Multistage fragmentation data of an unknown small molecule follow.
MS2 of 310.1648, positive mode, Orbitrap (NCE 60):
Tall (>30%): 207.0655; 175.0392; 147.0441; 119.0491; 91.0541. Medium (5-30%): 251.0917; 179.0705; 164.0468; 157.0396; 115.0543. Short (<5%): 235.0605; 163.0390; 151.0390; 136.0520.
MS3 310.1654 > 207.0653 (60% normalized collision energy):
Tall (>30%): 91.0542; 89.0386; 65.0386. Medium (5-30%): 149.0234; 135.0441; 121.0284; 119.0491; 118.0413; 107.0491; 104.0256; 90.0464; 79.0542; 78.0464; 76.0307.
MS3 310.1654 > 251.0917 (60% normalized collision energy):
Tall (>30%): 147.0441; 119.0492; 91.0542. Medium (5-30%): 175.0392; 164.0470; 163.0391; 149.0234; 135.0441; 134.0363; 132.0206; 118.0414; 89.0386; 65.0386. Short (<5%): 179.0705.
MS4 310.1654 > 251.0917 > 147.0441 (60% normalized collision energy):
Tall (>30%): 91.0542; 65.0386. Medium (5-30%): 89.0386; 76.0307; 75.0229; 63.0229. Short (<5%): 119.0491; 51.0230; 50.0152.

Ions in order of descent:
C16H24NO5+ -(C5H13NO)-> C11H11O4+
C16H24NO5+ -(C3H9N)-> C13H15O5+ -(C4H8O3)-> C9H7O2+
Question: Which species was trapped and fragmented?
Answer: [M]+
Question: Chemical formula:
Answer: C16H24NO5+
Question: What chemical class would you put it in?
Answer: Hydroxycinnamic acids and derivatives
Question: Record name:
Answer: sinapine iodide
Question: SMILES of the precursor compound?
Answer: COc1cc(C=CC(=O)OCC[N+](C)(C)C)cc(OC)c1O
